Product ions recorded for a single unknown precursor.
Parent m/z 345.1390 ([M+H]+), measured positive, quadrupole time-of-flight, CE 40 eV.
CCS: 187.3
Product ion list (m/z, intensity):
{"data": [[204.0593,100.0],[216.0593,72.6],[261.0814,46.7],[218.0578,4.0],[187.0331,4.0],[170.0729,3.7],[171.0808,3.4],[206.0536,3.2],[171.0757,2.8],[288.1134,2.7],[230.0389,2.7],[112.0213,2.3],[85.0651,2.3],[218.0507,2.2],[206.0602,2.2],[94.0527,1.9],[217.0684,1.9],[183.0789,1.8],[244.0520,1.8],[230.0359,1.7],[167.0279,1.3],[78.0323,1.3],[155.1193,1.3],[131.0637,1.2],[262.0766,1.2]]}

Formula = C17H20N4O2S
Groups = amide, pyridine
Smiles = c1c(NC(=O)CNC(=O)C(C)CC)ccnc1Sc1ccccn1
